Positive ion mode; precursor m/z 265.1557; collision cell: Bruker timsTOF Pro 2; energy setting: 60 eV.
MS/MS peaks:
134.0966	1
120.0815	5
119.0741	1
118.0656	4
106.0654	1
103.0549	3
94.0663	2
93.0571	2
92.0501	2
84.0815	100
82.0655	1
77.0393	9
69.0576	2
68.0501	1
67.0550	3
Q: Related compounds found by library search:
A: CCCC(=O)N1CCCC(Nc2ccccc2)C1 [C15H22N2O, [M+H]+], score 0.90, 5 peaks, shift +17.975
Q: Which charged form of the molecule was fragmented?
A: [M+H]+
Q: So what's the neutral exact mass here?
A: 264.1474
Q: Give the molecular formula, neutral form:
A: C14H20N2O3
Q: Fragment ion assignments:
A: 120.0815 C8H10N+, 118.0656 C8H8N+, 84.0815 C5H10N+, 77.0393 C6H5+
Q: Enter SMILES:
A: CCC(NC(C)C(=O)Nc1ccccc1)C(=O)OC
